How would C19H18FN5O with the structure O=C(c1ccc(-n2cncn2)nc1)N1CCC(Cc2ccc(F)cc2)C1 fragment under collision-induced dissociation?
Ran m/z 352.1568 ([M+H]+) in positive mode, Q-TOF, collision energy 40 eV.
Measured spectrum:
+++ (>30%): m/z 148.0511, 178.1033 [C11H13FN+], 325.1465
++ (5-30%): m/z 106.0295 [C6H4NO+], 109.0455 [C7H6F+], 146.0357, 163.0924 [C11H12F+]
Collision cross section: 191.5
